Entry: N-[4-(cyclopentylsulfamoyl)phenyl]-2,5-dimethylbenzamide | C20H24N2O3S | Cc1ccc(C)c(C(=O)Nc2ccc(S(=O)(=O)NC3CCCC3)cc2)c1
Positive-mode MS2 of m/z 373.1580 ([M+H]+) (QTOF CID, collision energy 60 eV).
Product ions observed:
strong (> 30 %) at m/z 105.0703 133.0654.
medium (5–30 %) at m/z 77.0387 79.0543 103.0545.
weak (≤ 5 %) at m/z 91.0543 107.0610.
CCS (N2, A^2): 202.3
